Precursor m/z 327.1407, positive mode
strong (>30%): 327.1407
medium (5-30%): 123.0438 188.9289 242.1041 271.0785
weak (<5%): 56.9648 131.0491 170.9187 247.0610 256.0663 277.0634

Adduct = [M+Na]+
Candidate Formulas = C13H19F3N4O (+1.3 ppm), C11H16N10O (+2.1 ppm), C10H20F4N4O2 (-2.5 ppm); 11 CHNOPSFCl formulas within 5 ppm
Formula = C13H19F3N4O
Rdbe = 5
Smiles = CC(C)(C)n1cc(C(=O)N(CC(F)(F)F)C2CCC2)nn1
Instrument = Orbitrap ID-X, MSn scans merged into one pseudo-MS2
Collision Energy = NCE 20/30/40/60 merged
